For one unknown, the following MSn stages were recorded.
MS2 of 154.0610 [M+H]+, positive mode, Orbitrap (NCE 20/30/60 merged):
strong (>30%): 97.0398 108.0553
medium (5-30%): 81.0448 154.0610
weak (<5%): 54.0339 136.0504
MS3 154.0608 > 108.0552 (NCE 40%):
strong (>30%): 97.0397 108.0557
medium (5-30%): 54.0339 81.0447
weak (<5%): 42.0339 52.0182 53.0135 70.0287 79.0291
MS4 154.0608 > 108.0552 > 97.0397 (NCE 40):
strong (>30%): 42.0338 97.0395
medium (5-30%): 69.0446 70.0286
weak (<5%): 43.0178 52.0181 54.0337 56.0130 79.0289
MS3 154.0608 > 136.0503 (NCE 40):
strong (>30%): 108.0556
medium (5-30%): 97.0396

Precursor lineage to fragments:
C6H8N3O2+ -(CH2O2)-> C5H6N3+
C6H8N3O2+ -(H2O)-> C6H6N3O+
Which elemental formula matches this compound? C6H7N3O2
Deduced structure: O=C(O)CNc1ncccn1
